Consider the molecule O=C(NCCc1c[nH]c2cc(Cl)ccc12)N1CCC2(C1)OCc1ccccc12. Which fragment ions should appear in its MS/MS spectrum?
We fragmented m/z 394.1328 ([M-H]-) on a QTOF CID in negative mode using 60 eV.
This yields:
91.0542 | 6 <C7H7->
114.0333 | 5 <C8H4N->
115.0560 | 46 <C9H7->
117.0707 | 79 <C9H9->
119.0495 | 9 <C8H7O->
142.0654 | 11 <C10H8N->
144.0817 | 29 <C10H10N->
150.0111 | 100 <C8H5ClN->
156.0820 | 97 <C11H10N->
162.0173 | 9
163.0192 | 5
164.0270 | 50 <C9H7ClN->
165.0212 | 8
176.0284 | 53 <C10H7ClN->
183.0547 | 9 <C11H7N2O->
189.0250 | 4
204.0184 | 10
219.0349 | 15 <C11H8ClN2O->
CCS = 188.5
